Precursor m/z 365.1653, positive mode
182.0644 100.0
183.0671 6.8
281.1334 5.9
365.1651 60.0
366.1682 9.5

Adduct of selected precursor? [M+H]+. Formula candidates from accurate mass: C17H24N4O3S (+3.1 ppm), C14H28N4O3S2 (-6.2 ppm), C19H25ClN2O3 (+7.3 ppm); 75 CHNOPSFCl formulas within 10 ppm. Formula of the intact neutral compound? C17H24N4O3S. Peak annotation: 281.1334 C14H21N2O2S+; 182.0644 C9H12NOS+. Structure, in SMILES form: c1(C(=O)N2CC(OC)CC2c2nnc(C)o2)sc(CC(C)C)nc1C. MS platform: Bruker timsTOF Pro 2. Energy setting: 20 eV. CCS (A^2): 184.8.
